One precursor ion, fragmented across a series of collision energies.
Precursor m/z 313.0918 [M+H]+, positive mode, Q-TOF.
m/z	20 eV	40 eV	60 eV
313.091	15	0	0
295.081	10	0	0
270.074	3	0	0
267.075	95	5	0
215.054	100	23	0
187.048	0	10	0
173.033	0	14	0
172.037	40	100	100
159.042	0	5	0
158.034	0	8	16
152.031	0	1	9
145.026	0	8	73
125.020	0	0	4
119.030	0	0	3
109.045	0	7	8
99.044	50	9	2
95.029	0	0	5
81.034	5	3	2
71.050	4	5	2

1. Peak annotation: 295.081 C13H10F3N4O+; 215.054 C8H6F3N4+; 145.026 C7H4F3+; 99.044 C5H7O2+
2. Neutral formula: C13H11F3N4O2
3. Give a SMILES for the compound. O=C(O)C(C1CC1)n1nnc(-c2cccc(C(F)(F)F)c2)n1
